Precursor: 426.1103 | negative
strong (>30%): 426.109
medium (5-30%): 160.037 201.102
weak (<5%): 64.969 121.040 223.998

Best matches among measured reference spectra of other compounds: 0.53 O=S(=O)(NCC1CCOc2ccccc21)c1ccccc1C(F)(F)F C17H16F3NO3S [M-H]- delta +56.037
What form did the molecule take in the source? [M-H]-
Candidate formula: C19H20F3N3O3S
Give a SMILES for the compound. O=C(c1ccncc1)N1CCC(CNS(=O)(=O)c2ccc(C(F)(F)F)cc2)CC1
MS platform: Orbitrap ID-X
Collision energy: NCE 20%
